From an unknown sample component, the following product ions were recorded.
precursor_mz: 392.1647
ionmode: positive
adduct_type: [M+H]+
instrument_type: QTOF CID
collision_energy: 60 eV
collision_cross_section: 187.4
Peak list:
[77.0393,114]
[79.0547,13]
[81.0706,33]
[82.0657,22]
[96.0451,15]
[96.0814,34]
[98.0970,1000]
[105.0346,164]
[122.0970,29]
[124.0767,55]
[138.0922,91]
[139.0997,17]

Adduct [M+H]+ -> M = 392.1647 - 1.0073 = 391.1574 Da
105 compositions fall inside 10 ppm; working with C19H25N3O4S (+2.2 ppm; RDBE 9).
Identify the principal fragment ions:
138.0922 C8H12NO+, loss of C11H14N2O3S
124.0767 C7H10NO+, loss of C12H16N2O3S
105.0346 C7H5O+, loss of C12H21N3O3S
98.0970 C6H12N+, loss of C13H14N2O4S
96.0814 C6H10N+, loss of C13H16N2O4S
81.0706 C6H9+, loss of C13H17N3O4S
77.0393 C6H5+, loss of C13H21N3O4S; phenyl
For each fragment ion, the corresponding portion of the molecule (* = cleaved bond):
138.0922 *CC(=O)N1CCCCCC1*
124.0767 *C(=O)N1CCCCCC1*
98.0970 *C1CCCCCN1*
96.0814 *C1CCCCCN1*
The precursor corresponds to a C19H25N3O4S species with structure CCCS(=O)(=O)CC(=O)N1CCCCCC1c1noc(-c2ccccc2)n1.
